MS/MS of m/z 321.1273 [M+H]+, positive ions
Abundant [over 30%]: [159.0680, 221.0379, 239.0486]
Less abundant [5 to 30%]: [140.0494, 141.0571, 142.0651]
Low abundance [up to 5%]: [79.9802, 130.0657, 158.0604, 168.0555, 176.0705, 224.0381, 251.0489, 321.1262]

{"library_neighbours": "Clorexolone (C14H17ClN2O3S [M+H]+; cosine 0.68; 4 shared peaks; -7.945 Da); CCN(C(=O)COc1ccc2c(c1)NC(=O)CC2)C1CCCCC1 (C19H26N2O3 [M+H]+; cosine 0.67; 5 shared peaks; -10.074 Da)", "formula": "C16H20N2O3S", "fragments": "239.0486 C10H11N2O3S+, 221.0379 C10H9N2O2S+, 159.0680 C10H9NO+, 142.0651 C10H8N+, 140.0494 C10H6N+", "smiles": "CCC1(CNS(=O)(=O)c2ccc3[nH]c(=O)c(C)cc3c2)CC1", "instrument": "Bruker timsTOF Pro 2", "collision_energy": "40 eV", "ccs": "183.9"}
